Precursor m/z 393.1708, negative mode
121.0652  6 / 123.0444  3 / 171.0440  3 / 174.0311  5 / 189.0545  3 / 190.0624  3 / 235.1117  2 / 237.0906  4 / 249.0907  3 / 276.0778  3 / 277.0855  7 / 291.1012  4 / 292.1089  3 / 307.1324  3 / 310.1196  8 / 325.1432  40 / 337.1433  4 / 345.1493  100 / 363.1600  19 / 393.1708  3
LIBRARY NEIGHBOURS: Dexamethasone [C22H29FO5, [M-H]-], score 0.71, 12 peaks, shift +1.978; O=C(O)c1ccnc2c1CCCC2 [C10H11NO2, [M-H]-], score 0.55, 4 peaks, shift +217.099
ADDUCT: [M-H]-
NEUTRAL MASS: 394.1792
CANDIDATE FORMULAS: C12H27ClN10OS (+0.6 ppm), C18H27N4O4P (+2.8 ppm), C21H27FO6 (-2.8 ppm); 51 CHNOPSFCl formulas within 5 ppm
FORMULA: C21H27FO6
FRAGMENTS: 363.1600 C20H24FO5-; 345.1493 C20H22FO4-; 325.1432 C20H21O4-
CLASS: Hydroxysteroids
SMILES: CC12C=CC(=O)C=C1CCC1C3CC(O)C(O)(C(=O)CO)C3(C)CC(O)C12F
NAME: triamcinolone
INSTRUMENT: Orbitrap ID-X, MSn scans merged into one pseudo-MS2
COLLISION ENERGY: merged NCE 15/20/40/60
